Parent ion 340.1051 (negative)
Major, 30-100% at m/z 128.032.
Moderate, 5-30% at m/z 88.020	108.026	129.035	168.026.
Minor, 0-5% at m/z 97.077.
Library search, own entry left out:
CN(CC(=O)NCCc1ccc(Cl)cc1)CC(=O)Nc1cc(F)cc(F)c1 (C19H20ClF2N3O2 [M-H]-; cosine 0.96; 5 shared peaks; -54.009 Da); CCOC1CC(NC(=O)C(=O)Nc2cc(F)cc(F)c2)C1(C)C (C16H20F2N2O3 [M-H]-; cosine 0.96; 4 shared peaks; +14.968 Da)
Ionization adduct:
[M-H]-
Candidate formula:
C14H17F2N5OS
Parent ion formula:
C14H16F2N5OS-
Fragment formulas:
168.026 C8H4F2NO-, 128.032 C6H4F2N-, 108.026 C6H3FN-
Can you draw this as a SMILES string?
CCCCn1nnnc1CSCC(=O)Nc1ccc(F)c(F)c1
Proper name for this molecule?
2-{[(1-butyl-1H-1,2,3,4-tetrazol-5-yl)methyl]sulfanyl}-N-(3,4-difluorophenyl)acetamide
Which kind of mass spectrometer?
Bruker timsTOF Pro 2
Energy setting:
60 eV
CCS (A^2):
171.0
